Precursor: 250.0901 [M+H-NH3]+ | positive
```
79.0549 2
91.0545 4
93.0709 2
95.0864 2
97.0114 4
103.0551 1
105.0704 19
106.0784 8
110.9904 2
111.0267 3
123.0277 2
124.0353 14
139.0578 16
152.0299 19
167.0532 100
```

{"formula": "C13H18N2O2S", "precursor_ion": "C13H16NO2S+", "smiles": "CC(C)(C)c1ccc(C(=O)NC2(C(N)=O)CC2)s1", "name": "5-tert-butyl-N-(1-carbamoylcyclopropyl)thiophene-2-carboxamide", "instrument": "Bruker timsTOF Pro 2", "collision_energy": "40 eV", "ccs": "166.1"}
